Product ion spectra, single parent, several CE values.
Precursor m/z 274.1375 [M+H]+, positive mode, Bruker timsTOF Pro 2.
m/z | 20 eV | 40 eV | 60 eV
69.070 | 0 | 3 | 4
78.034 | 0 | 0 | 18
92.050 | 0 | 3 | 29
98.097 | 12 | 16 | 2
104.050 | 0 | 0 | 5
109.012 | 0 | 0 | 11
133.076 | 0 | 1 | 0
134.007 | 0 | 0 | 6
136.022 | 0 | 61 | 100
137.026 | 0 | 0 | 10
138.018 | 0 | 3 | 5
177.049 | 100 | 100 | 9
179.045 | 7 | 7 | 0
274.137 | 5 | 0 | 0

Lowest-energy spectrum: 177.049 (C9H9N2S+) on top. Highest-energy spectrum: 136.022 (C7H6NS+) on top.
1. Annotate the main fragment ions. 177.049 C9H9N2S+; 136.022 C7H6NS+; 98.097 C6H12N+; 78.034 C5H4N+
2. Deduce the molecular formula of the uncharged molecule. C15H19N3S
3. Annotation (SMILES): c1ccc(-c2csc(CCNC3CCCC3)n2)nc1
